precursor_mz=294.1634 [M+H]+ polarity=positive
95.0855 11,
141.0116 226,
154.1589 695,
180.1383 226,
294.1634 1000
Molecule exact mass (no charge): 293.1562
Empirical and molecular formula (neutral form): C15H23N3OS
Annotated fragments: 180.1383 C11H18NO+; 154.1589 C10H20N+; 141.0116 C5H5N2OS+
Substructures: urea; piperidine; thiazole
Which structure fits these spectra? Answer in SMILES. C1CCCC2(C1)CCCN(C(=O)Nc1nc(C)cs1)C2
Which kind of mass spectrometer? Orbitrap ID-X
Collision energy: NCE 20%
